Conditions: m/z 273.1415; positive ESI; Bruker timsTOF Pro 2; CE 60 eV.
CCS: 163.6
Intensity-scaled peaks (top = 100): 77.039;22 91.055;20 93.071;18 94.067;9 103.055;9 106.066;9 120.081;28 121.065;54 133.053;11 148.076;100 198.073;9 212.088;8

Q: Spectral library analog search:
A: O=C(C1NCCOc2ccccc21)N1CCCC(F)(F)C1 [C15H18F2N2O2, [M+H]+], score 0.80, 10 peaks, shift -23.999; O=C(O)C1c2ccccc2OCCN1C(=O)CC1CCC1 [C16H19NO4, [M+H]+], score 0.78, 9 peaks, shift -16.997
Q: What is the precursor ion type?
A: [M+H]+
Q: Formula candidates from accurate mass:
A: C13H18F2N2O2 (+2.2 ppm), C8H19ClF2N6 (+5.3 ppm), C6H15F3N8O (+7.8 ppm), C7H21ClN6O3 (-7.9 ppm); 17 CHNOPSFCl formulas within 10 ppm
Q: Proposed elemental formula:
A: C13H18F2N2O2
Q: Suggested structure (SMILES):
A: CCC(Nc1ccc(C)c(OCC(F)F)c1)C(N)=O
